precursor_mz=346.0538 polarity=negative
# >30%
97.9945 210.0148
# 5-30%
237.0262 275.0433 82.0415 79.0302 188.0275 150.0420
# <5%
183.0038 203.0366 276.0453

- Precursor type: [M-H]-
- State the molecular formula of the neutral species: C15H14ClN5OS
- Propose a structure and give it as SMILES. n1[nH]nc(C(=O)Nc2ncc(Cc3cccc(C)c3Cl)s2)c1C
- Instrument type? Bruker timsTOF Pro 2
- Collision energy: 40 eV
- CCS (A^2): 189.9
